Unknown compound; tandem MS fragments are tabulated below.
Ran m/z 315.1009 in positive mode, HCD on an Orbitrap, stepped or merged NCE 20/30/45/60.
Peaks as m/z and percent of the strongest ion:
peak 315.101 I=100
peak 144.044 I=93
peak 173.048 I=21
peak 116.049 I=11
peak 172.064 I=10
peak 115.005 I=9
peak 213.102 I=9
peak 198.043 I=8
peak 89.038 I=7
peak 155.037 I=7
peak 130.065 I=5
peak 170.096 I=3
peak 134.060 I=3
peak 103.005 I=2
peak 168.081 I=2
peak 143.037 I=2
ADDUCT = [M+H]+
NEUTRAL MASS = 314.0934
PRECURSOR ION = C16H16ClN4O+
FRAGMENTS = 172.064 C7H11ClN3+, 144.044 C9H6NO+, 116.049 C8H6N+
FORMULA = C16H15ClN4O
RDBE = 11
GROUPS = amide, benzene ring, indole, pyrazole, aryl chloride
NAME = 2-{3-[(4-chloro-1H-pyrazol-1-yl)methyl]azetidine-1-carbonyl}-1H-indole
SMILES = O=C(c1cc2ccccc2[nH]1)N1CC(Cn2cc(Cl)cn2)C1
